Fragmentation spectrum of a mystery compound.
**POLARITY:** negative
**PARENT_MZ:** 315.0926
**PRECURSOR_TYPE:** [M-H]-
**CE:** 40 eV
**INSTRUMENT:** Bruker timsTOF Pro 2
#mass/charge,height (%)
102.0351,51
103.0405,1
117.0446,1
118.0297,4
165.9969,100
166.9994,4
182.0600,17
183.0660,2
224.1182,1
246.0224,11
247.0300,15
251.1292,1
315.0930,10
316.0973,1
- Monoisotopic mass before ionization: 316.0994
- Ion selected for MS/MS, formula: C15H15N4O2S-
- Interpreted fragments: 247.0300 C10H7N4O2S-; 246.0224 C10H6N4O2S-; 165.9969 C7H4NO2S-; 102.0351 C7H4N-
- Fragment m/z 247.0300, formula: C10H7N4O2S-
- The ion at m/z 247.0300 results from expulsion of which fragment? C5H8
- What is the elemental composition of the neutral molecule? C15H16N4O2S
- Rings/DBs: 10
- Annotation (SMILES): C1CCC(N(c2cn[nH]c2)S(=O)(=O)c2cccc(C#N)c2)C1
